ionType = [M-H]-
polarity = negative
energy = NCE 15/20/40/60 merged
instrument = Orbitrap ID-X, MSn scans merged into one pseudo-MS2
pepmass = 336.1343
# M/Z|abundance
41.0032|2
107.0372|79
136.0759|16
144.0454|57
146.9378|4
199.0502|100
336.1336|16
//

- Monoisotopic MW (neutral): 337.1426
- Best-fit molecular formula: C19H19N3O3
- Composition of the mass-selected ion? C19H18N3O3-
- Key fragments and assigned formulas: 199.0502 C11H7N2O2-, 144.0454 C9H6NO-, 136.0759 C8H10NO-, 107.0372 C6H5NO-
- Give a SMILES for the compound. CCOc1ccc(NC(=O)NCc2ccnc(-c3ccco3)c2)cc1
